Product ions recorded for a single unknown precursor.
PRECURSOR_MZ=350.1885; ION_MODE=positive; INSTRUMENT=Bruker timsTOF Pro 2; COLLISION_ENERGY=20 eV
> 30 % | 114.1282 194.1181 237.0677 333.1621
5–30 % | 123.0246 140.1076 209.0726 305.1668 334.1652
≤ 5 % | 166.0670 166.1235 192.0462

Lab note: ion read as [M+H]+, so M = 350.1885 - 1.0073 = 349.1812 Da.
Even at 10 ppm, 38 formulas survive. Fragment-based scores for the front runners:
C19H28NO3P +1.6 ppm, 88%
C9H26F2N7O3P +2.7 ppm, 85%
C18H24FN3O3 +3.0 ppm, 95%
C13H25ClFN7O +5.5 ppm, 89%
C12H25FN7O2P +6.0 ppm, 84%
Final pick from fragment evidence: C18H24FN3O3, at +3.0 ppm, RDBE 8.
Top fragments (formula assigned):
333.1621 C18H22FN2O3+, loss of ammonia (H3N)
305.1668 C17H22FN2O2+, loss of formamide (or NH3 + CO) (CH3NO)
237.0677 C11H10FN2O3+, loss of C7H15N
209.0726 C10H10FN2O2+, loss of C8H15NO
194.1181 C11H16NO2+, loss of C7H9FN2O
166.0670 C9H9FNO+, loss of C9H16N2O2
140.1076 C8H14NO+, loss of C10H11FN2O2
123.0246 C7H4FO+, loss of C11H21N3O2
114.1282 C7H16N+, loss of C11H9FN2O3
Structure: CC1CCCN(C(=O)C(CC(N)=O)NC(=O)c2ccccc2F)CC1 (C18H24FN3O3).
